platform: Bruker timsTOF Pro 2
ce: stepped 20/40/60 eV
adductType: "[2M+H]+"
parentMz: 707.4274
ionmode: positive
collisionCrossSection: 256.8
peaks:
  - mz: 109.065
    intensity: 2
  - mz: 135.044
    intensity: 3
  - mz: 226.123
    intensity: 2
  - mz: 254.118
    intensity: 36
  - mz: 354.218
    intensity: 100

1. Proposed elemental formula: C21H27N3O2
2. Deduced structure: CN1CCN(Cc2ccc(CNC(=O)c3occ4c3CCC4)cc2)CC1
